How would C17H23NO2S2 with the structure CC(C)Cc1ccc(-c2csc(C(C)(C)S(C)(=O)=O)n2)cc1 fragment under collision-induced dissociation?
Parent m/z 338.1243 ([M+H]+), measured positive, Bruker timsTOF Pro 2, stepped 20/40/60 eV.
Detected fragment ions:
91.054 (27, C7H7+), 115.055 (21, C9H7+), 135.027 (42), 147.027 (58), 148.034 (56), 188.054 (53), 201.061 (42, C12H11NS+), 202.069 (182, C12H12NS+), 214.069 (28, C13H12NS+), 215.077 (174, C13H13NS+), 244.116 (180, C15H18NS+), 258.132 (999, C16H20NS+), 259.139 (670, C16H21NS+), 261.136 (40), 338.124 (69, C17H24NO2S2+)
CCS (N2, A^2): 184.3
